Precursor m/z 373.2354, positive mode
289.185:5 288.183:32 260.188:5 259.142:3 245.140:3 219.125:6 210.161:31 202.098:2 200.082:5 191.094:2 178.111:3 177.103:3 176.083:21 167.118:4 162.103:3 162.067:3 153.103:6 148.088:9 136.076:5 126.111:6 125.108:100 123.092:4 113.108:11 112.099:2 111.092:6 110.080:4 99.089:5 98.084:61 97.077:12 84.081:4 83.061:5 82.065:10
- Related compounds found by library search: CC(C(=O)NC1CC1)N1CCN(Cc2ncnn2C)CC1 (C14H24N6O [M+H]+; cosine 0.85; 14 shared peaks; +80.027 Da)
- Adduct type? [M+H]+
- Formula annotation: C19H28N6O2
- Top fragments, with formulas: 288.183 C15H22N5O+; 210.161 C11H20N3O+; 176.083 C9H10N3O+; 125.108 C7H13N2+; 98.084 C5H10N2+
- What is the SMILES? Cc1c(-c2cc(CN3CCN(C(C)C(=O)NC4CC4)CC3)on2)cnn1C
- Instrument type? Bruker timsTOF Pro 2
- CE: 40 eV
- CCS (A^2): 200.9
